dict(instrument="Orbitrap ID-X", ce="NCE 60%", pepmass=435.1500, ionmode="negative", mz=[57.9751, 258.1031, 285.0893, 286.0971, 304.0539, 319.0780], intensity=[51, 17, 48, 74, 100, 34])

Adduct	[M-H]-
Formula	C23H24N4O3S
Smiles	COCCNC(=O)CSc1nc2c([nH]c3ccccc32)c(=O)n1-c1cccc(C)c1C
